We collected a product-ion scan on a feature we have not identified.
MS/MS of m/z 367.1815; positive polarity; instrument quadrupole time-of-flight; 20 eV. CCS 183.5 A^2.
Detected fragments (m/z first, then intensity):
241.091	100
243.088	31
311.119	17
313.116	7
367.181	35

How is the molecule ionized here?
[M+H]+
Which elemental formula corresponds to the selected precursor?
C17H25ClFN6+
Which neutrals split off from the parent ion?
C4H8 (butene) to 311.119
Best-fit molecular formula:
C17H24ClFN6
Rings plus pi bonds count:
8
Predicted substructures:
tertiary amine, benzene ring, piperazine, aryl fluoride, aryl chloride
Deduced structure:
CC(C)(C)n1nnnc1CN1CCN(Cc2ccc(F)cc2Cl)CC1
